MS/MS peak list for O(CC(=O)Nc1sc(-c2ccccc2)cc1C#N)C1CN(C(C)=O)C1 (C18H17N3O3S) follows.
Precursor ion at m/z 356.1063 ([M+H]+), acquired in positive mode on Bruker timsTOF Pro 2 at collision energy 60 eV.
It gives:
115.055 | 259; 120.986 | 314 <C5HN2S+>; 121.011 | 240; 128.050 | 180; 140.050 | 257; 155.060 | 999; 168.069 | 240; 172.022 | 451 <C10H6NS+>; 179.063 | 137 <C9H11N2S+>; 180.070 | 186; 186.038 | 406 <C11H8NS+>; 198.037 | 156 <C12H8NS+>; 199.034 | 338 <C11H7N2S+>; 200.039 | 189; 212.045 | 194; 213.049 | 185 <C12H9N2S+>
CCS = 254.8
